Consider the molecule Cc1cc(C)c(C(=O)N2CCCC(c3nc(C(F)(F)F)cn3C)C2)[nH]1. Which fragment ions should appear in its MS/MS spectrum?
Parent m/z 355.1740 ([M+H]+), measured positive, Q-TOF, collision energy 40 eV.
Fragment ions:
30-100%: [234.122, 205.095]
5-30%: [122.061]
0-5%: [214.116, 177.064]
